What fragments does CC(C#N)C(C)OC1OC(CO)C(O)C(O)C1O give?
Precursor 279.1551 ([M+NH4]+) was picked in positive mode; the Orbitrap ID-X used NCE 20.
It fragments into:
85.028;83|91.039;9|97.028;16|127.039;44|145.049;100|163.060;16|262.129;12
